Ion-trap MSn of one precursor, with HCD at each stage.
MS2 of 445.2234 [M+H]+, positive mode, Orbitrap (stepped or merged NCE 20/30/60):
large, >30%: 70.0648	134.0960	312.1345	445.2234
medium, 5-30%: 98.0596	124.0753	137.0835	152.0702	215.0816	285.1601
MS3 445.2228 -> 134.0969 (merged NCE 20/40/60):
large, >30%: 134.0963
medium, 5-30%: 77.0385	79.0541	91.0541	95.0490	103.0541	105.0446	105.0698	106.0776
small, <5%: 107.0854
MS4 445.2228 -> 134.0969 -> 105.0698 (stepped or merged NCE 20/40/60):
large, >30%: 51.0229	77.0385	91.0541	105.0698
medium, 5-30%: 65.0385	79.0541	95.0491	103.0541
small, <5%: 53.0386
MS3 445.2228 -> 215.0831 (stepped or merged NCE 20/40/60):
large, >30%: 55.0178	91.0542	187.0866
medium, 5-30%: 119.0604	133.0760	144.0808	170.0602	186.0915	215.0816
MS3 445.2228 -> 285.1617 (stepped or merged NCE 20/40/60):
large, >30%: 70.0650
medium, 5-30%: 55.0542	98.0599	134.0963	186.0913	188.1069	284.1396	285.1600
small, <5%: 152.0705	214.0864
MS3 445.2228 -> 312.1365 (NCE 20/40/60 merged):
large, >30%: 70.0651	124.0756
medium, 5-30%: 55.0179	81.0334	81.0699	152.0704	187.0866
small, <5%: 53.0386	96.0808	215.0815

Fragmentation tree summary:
C26H29N4O3+ -(C17H17N3O3)-> C9H12N+ -(CH3N)-> C8H9+
C26H29N4O3+ -(C14H18N2O)-> C12H11N2O2+
C26H29N4O3+ -(C9H8N2O)-> C17H21N2O2+
What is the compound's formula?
C26H28N4O3
Which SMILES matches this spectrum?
Cc1ccc(-c2noc(C3CCCN3C(=O)C3CC(=O)N(c4ccc(C)c(C)c4)C3)n2)cc1
Name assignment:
1-(3,4-DIMETHYLPHENYL)-4-{2-[3-(4-METHYLPHENYL)-1,2,4-OXADIAZOL-5-YL]PYRROLIDINE-1-CARBONYL}PYRROLIDIN-2-ONE
